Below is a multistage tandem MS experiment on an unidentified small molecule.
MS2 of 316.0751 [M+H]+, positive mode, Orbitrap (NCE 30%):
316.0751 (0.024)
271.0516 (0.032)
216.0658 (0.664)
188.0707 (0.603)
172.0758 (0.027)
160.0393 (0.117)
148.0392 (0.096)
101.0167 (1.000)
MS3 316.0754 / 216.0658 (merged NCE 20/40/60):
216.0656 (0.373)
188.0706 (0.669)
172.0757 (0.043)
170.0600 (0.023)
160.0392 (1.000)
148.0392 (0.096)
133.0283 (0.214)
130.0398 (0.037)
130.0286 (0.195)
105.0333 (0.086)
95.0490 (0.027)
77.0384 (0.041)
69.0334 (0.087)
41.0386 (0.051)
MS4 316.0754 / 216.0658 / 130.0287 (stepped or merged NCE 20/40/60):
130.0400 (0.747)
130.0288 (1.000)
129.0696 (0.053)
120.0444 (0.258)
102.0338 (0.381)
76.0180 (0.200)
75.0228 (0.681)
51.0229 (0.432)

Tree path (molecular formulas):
C15H14N3O3S+, minus C3H4N2S gives C12H10NO3+, minus C4H6O2 gives C8H4NO+
Question: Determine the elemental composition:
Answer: C15H13N3O3S
Question: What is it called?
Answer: 4-(1,3-dioxo-2,3-dihydro-1H-isoindol-2-yl)-N-(1,3-thiazol-2-yl)butanamide
Question: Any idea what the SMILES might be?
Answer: O=C(CCCN1C(=O)c2ccccc2C1=O)Nc1nccs1
